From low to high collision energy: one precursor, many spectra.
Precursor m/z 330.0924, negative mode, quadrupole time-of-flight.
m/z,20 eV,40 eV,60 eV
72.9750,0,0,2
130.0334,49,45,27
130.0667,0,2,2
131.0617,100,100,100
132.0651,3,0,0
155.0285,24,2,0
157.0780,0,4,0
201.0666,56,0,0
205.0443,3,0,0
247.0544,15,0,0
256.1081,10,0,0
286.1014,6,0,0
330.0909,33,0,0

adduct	[M-H]-
fragments	247.0544 C12H11N2O2S-; 201.0666 C11H9N2O2-; 130.0334 C5H8NOS-
formula	C16H17N3O3S
smiles	Cc1ccccc1-n1c(SCC(=O)NC2CC2)nc(O)cc1=O
